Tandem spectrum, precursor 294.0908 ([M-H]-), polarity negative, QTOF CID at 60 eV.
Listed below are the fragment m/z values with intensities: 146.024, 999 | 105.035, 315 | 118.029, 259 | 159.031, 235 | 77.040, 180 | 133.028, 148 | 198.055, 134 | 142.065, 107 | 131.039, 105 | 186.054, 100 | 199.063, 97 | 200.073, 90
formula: C15H18ClNO3
smiles: O=C(Cc1ccc(O)cc1Cl)N1CC2CCC(O)C2C1
